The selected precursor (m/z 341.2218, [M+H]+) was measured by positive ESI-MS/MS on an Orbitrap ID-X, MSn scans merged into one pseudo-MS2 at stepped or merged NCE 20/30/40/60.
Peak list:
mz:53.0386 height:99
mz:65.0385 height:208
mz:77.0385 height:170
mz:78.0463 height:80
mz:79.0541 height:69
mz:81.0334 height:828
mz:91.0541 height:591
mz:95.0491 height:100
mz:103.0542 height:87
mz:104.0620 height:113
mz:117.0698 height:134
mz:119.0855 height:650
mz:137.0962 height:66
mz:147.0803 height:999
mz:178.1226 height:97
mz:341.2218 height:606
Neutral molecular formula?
C21H28N2O2
Putative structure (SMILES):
Cc1cc(C)c(C(=O)NCC2CCN(Cc3ccco3)CC2)c(C)c1
